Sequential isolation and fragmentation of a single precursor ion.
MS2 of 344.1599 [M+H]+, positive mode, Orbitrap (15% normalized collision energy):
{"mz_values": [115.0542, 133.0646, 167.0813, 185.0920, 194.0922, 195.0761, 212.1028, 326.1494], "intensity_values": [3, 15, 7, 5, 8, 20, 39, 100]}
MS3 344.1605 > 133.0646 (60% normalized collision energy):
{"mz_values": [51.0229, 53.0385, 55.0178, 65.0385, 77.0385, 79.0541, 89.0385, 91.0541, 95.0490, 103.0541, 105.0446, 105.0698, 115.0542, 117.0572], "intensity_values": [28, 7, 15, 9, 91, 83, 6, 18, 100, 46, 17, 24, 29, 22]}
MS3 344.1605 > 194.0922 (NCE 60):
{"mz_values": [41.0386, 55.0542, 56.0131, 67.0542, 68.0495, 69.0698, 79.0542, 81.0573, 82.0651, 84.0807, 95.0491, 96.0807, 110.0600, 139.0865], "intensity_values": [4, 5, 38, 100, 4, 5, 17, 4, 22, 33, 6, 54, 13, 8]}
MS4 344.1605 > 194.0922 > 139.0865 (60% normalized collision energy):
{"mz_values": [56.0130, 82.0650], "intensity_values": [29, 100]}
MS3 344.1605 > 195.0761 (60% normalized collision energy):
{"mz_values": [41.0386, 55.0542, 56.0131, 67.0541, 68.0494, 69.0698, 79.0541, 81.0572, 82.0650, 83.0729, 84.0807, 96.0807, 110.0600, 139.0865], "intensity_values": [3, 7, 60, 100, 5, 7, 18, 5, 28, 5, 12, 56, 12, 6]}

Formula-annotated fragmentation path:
C18H22N3O4+ -(C9H13N3O3)-> C9H9O+
C18H22N3O4+ -(C9H10O2)-> C9H12N3O2+ -(C2HNO)-> C7H11N2O+
C18H22N3O4+ -(C9H11NO)-> C9H11N2O3+
Formula: C18H21N3O4. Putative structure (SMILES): O=C1N(CC(=O)NC2c3ccccc3CC2O)C(=O)NC12CCCC2.
